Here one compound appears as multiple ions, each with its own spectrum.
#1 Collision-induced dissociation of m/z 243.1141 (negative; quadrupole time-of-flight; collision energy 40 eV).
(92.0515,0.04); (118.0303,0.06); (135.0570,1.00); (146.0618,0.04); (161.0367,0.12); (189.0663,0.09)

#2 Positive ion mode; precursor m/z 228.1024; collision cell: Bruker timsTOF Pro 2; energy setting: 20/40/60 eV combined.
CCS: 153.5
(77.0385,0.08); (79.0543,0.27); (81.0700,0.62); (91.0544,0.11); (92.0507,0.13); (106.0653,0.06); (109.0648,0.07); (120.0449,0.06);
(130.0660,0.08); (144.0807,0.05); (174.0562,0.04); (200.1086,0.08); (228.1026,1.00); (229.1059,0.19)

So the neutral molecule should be 244.1214 from 243.1141 as [M-H]-, 244.1217 from 228.1024 as [M+H-NH3]+.
Identify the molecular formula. C14H16N2O2
Formula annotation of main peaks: from the [M+H-NH3]+ precursor, 92.0507 C6H6N+, 91.0544 C7H7+, 81.0700 C6H9+, 79.0543 C6H7+, 77.0385 C6H5+
Write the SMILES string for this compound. NC(=O)c1cccc(NC(=O)C2CC=CCC2)c1
